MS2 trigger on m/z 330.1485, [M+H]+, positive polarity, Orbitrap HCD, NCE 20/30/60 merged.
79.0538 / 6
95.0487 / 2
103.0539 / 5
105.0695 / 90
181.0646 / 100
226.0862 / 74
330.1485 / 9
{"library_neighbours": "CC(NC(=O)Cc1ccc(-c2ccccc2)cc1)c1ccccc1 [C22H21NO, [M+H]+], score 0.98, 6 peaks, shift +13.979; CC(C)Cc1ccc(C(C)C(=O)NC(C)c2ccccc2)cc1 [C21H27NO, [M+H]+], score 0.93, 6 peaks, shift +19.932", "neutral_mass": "329.1416", "candidate_formulas": "C22H19NO2 (-1.1 ppm), C12H25FNO6P (+2.6 ppm), C9H24ClN7O2S (+3.5 ppm); 24 CHNOPSFCl formulas within 5 ppm", "formula": "C22H19NO2", "precursor_ion": "C22H20NO2+", "name": "N-(1-phenylethyl)-9H-xanthene-9-carboxamide", "smiles": "CC(NC(=O)C1c2ccccc2Oc2ccccc21)c1ccccc1"}
